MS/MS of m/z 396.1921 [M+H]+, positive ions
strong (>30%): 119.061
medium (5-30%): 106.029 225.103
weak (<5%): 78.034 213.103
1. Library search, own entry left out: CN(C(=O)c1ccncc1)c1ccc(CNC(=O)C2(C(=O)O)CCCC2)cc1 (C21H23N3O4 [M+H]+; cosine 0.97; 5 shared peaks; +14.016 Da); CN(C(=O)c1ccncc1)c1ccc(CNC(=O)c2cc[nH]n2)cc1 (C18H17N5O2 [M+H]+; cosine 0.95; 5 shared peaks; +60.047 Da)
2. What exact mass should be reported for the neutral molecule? 395.1845
3. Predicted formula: C22H25N3O4
4. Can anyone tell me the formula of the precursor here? C22H26N3O4+
5. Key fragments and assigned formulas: 225.103 C14H13N2O+, 119.061 C7H7N2+, 106.029 C6H4NO+
6. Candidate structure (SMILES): c1cc(C(=O)N(C)c2ccc(CNC(=O)C3CCC(C(=O)O)CC3)cc2)ccn1
7. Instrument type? Bruker timsTOF Pro 2
8. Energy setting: 40 eV
9. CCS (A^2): 187.0
